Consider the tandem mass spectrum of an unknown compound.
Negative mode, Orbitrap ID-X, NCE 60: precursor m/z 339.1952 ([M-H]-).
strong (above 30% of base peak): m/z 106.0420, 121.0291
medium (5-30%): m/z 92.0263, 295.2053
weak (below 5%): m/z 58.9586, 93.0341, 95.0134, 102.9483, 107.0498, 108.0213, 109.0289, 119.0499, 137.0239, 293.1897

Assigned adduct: [M-H]-. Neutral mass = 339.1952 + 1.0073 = 340.2025 Da.
Within 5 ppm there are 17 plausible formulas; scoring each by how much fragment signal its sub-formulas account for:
C15H25FN6O2 +0.5 ppm, 91%
C16H29N4O2P -1.0 ppm, 95%
C12H26F2N6O3 -2.8 ppm, 66%
C22H28O3 -4.0 ppm, 97%
The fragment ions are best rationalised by C22H28O3 (delta -4.0 ppm, RDBE 9).
Fragment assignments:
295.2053 C21H27O-, loss of carbon dioxide (CO2)
121.0291 C7H5O2-, loss of C15H22O
108.0213 C6H4O2-, loss of C16H23O
106.0420 C7H6O-, loss of C15H21O2
92.0263 C6H4O-, loss of C16H23O2
Cleavage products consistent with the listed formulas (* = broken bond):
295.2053 *c1c(O)cccc1CCc1ccc(CCCCCCC)cc1
106.0420 *Cc1cccc(O)c1*
92.0263 *c1cccc(O)c1*
Compound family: Phenylpropanoids and polyketides / Stilbenes
The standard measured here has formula C22H28O3 and structure CCCCCCCc1ccc(CCc2cccc(O)c2C(=O)O)cc1.
